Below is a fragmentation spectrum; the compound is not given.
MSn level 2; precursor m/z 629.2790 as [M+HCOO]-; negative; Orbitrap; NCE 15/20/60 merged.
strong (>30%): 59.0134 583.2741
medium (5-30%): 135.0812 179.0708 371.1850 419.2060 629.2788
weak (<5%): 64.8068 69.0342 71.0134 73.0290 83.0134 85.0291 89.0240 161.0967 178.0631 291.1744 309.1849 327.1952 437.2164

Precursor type [M+HCOO]-; M(neutral) = 629.2790 - 44.9982 = 584.2808 Da.
My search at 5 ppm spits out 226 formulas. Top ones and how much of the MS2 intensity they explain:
C33H44O7S 0.0 ppm, 53%
C25H40N6O10 +0.4 ppm, 53%
C31H38F2N4O5 -0.4 ppm, 53%
C29H44O12 -4.2 ppm, 98%
Assigned: C29H44O12; ppm error -4.2; rings + double bonds 8.
Going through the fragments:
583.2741 C29H43O12-, loss of formic acid from the adduct (CH2O2)
437.2164 C23H33O8-, loss of C7H12O6
419.2060 C23H31O7-, loss of C7H14O7
371.1850 C22H27O5-, loss of C8H18O9
179.0708 C10H11O3-, loss of C20H34O11
135.0812 C9H11O-, loss of C21H34O13
85.0291 C4H5O2-, loss of C26H40O12
71.0134 C3H3O2-, loss of C27H42O12
59.0134 C2H3O2-, loss of C28H42O12; acetate or sugar cross-ring ion
Product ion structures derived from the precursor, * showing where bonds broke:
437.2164 *OC1CC(O)C2(CO)C3C(O)CC4(C)C(C5=CC(=O)OC5)CCC4(O)C3CCC2(O)C1
419.2060 *C1CC(O)C2(CO)C3C(O)CC4(C)C(C5=CC(=O)OC5)CCC4(O)C3CCC2(O)C1
179.0708 *C1(O)CCC(C2=CC(=O)OC2)C1(*)C
85.0291 *C1=CC(=O)OC1
The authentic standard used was ouabain, C29H44O12, SMILES CC1OC(OC2CC(O)C3(CO)C4C(O)CC5(C)C(C6=CC(=O)OC6)CCC5(O)C4CCC3(O)C2)C(O)C(O)C1O.
NP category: Terpenoids / Steroids
Occurrence, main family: Apocynaceae
